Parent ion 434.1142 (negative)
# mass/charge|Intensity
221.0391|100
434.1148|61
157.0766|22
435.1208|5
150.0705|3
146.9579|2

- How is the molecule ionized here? [M+HCOO]-
- Mass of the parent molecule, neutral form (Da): 389.1158
- What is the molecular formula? C17H19N5O4S
- Can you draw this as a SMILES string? Cc1noc(C2CC(O)CN2S(=O)(=O)c2cnn(Cc3ccccc3)c2)n1
- Instrument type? Bruker timsTOF Pro 2
- Collision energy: 20/40/60 eV combined
- Collision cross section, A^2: 198.7
